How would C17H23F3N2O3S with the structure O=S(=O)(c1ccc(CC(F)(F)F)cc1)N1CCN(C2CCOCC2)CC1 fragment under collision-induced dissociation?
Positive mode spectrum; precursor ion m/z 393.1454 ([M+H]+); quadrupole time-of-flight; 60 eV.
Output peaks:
high, above 30% of base peak at m/z 85.077 [C4H9N2+], 128.108 [C7H14NO+], 84.082 [C5H10N+], 114.092 [C6H12NO+], 97.077 [C5H9N2+], 125.108 [C7H13N2+], 126.092 [C7H12NO+].
mid, 5-30% at m/z 111.092 [C6H11N2+], 159.044, 83.061 [C4H7N2+], 187.046, 82.066 [C5H8N+], 139.036, 99.093 [C5H11N2+], 321.088 [C13H16F3N2O2S+], 109.046.
